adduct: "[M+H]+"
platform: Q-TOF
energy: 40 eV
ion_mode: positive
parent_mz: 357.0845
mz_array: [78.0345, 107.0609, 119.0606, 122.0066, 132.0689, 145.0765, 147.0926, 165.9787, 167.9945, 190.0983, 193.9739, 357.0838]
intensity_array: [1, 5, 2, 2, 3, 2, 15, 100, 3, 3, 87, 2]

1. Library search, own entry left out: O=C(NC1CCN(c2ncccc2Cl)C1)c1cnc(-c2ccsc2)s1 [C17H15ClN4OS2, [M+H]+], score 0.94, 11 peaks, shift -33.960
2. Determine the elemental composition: C17H16N4OS2
3. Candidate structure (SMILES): O=C(NC1CCN(c2ccccn2)C1)c1cnc(-c2ccsc2)s1
